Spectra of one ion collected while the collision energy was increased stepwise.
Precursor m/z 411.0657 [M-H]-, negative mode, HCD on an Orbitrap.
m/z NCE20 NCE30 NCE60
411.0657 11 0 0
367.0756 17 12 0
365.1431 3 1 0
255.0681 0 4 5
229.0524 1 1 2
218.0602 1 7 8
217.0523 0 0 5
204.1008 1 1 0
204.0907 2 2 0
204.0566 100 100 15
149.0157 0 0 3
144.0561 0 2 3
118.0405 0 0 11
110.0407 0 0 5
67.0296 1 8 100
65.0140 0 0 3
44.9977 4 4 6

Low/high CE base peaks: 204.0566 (C13H6N3-) / 67.0296 (C3H3N2-).
Fragments	367.0756 C19H13ClFN4O-, 204.0566 C13H6N3-, 118.0405 C6H4N3-, 67.0296 C3H3N2-
Formula	C20H14ClFN4O3
Smiles	O=C(O)C1=CC(c2ccc(Cl)cc2)n2ncc(C(=O)Nc3ccc(F)cc3)c2N1
Name	7-(4-CHLOROPHENYL)-3-[(4-FLUOROPHENYL)CARBAMOYL]-4H,7H-PYRAZOLO[1,5-A]PYRIMIDINE-5-CARBOXYLIC ACID
